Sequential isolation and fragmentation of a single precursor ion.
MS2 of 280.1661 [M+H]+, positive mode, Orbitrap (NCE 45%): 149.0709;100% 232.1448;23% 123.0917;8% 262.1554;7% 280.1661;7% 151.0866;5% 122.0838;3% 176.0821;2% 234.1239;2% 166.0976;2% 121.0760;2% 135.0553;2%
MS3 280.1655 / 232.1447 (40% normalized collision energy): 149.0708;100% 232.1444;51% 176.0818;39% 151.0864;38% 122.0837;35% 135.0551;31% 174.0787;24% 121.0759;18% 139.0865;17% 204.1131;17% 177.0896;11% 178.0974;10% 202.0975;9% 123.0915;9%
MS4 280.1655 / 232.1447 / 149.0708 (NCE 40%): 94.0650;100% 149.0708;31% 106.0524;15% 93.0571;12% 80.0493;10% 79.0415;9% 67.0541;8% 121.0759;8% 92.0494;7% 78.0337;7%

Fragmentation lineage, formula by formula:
C14H22N3O3+, minus CH4O2 gives C13H18N3O+, minus C5H9N gives C8H9N2O+
MolecularFormula: C14H21N3O3. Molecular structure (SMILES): CN(C)c1ccc(C(=O)NCC2(O)CCOCC2)cn1.
